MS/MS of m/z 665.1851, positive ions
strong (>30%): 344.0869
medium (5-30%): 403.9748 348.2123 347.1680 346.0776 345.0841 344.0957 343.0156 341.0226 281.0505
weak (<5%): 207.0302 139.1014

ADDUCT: [2M+Na]+
FORMULA: C15H19N3OS2
RDBE: 8
INSTRUMENT: Bruker timsTOF Pro 2
COLLISION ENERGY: 40 eV
CCS: 236.5
